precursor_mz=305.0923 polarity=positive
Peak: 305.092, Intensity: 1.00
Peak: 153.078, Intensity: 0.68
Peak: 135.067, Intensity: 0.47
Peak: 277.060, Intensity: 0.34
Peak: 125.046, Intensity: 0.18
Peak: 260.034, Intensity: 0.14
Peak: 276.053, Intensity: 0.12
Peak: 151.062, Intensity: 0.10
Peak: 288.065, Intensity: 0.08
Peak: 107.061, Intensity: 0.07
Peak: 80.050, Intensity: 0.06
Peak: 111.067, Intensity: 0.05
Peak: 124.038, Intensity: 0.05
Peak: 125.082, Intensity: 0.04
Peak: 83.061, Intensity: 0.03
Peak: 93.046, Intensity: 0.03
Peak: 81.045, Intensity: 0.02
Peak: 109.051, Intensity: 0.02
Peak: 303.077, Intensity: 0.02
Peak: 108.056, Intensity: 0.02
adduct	[M+H]+
candidate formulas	C8H21N2O6PS (-2.5 ppm), C13H13ClN6O (+3.6 ppm), C7H15ClF2N6O3 (-3.9 ppm), C12H17ClN2O5 (+8.0 ppm), C16H11F3N2O (+8.8 ppm); 62 CHNOPSFCl formulas within 10 ppm
formula	C13H13ClN6O
fragments	277.060 C11H10ClN6O+, 276.053 C11H9ClN6O+, 260.034 C11H7ClN5O+
groups	benzene ring; pyrazole; aryl chloride
smiles	c1cc(Cl)cc(-c2noc(-c3c(NCC)n[nH]c3N)n2)c1
instrument	Bruker timsTOF Pro 2
collision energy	stepped 20/40/60 eV
ccs	176.3
